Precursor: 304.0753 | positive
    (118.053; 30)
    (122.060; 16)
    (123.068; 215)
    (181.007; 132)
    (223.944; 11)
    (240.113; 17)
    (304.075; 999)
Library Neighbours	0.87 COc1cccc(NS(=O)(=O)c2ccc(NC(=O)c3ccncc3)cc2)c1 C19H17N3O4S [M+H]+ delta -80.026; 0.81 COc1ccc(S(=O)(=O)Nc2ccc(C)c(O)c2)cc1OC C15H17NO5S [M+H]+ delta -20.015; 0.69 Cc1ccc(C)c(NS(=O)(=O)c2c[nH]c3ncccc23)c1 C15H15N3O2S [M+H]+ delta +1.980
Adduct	[M+H]+
Candidate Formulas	C8H12F3N3O6 (+0.7 ppm), C14H10F5NO (-0.8 ppm), C14H13N3O3S (+0.9 ppm), C12H15FNO5P (+2.8 ppm), C11H11F2N3O5 (+4.4 ppm); 28 CHNOPSFCl formulas within 5 ppm
Formula	C14H13N3O3S
Fragments	181.007 C7H5N2O2S+, 123.068 C7H9NO+, 118.053 C7H6N2+
Groups	methoxy, aniline nitrogen, sulfonamide, benzene ring, pyridine
Smiles	COc1ccccc1NS(=O)(=O)c1c[nH]c2ncccc12
Instrument	Orbitrap ID-X
Collision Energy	20% (normalized)
